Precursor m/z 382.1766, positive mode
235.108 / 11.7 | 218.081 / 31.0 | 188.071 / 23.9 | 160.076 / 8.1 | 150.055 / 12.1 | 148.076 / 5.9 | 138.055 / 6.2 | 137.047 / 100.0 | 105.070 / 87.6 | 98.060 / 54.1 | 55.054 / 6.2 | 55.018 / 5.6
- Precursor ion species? [M+H]+
- Formula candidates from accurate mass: C21H23N3O4 (+1.2 ppm), C9H26F3N9S2 (-3.0 ppm), C19H28FN3S2 (-4.1 ppm); 39 CHNOPSFCl formulas within 5 ppm
- Which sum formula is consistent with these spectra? C21H23N3O4
- Compute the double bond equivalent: 12
- Structure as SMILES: O=C(NCCc1ccccc1)NCC1CC(=O)N(c2ccc3c(c2)OCO3)C1
- MS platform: Orbitrap ID-X
- Energy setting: NCE 60%
